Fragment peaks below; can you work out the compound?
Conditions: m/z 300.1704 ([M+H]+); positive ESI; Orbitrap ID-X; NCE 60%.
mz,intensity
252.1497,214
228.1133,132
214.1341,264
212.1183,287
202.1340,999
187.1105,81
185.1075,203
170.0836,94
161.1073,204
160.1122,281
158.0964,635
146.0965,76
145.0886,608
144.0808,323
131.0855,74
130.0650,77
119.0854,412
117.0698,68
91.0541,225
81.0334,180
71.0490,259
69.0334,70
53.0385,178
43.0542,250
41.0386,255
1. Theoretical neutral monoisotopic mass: 299.1634
2. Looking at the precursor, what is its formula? C17H22N3O2+
3. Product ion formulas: 214.1341 C13H16N3+, 212.1183 C13H14N3+, 202.1340 C12H16N3+, 119.0854 C9H11+, 71.0490 C4H7O+
4. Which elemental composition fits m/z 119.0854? C9H11+
5. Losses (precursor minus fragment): C4H8O2 (C4H8O2) to 212.1183
6. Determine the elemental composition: C17H21N3O2
7. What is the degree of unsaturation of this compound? 9
8. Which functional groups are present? amide; benzene ring; pyrazole
9. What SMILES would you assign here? Cc1cc(C)c(-c2cc(NC(=O)C3CCOC3)n[nH]2)cc1C
